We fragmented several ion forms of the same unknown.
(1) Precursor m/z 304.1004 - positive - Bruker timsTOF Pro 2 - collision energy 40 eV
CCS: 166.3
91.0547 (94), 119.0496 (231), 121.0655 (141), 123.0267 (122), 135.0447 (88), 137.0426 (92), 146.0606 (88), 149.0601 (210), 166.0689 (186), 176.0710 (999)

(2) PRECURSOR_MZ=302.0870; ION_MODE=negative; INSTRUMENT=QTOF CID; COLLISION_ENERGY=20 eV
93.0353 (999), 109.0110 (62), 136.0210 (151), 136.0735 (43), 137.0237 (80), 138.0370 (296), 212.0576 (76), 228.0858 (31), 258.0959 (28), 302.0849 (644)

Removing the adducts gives 303.0931 from 304.1004 as [M+H]+; 303.0943 from 302.0870 as [M-H]-.
Formula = C16H17NO3S
Fragments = from the [M+H]+ precursor, 176.0710 C10H10NO2+, 166.0689 C9H12NS+, 149.0601 C9H9O2+, 121.0655 C8H9O+, 119.0496 C8H7O+
Name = 2-(2-{4H,5H,6H,7H-thieno[3,2-c]pyridin-5-yl}ethoxy)benzoic acid
Smiles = C1Cc2sccc2CN1CCOc1ccccc1C(=O)O
